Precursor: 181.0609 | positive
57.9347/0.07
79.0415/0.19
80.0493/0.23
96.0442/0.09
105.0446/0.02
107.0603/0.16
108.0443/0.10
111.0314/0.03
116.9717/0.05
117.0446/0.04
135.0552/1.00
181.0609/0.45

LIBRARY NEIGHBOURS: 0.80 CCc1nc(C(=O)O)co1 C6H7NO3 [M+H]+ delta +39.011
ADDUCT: [M+H]+
NEUTRAL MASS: 180.0535
FORMULA: C8H8N2O3
PRECURSOR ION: C8H9N2O3+
NAME: Nicotinuric acid
SMILES: N(CC(=O)O)C(=O)c1cccnc1
INSTRUMENT: Orbitrap ID-X
COLLISION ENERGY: NCE 20/30/60 merged
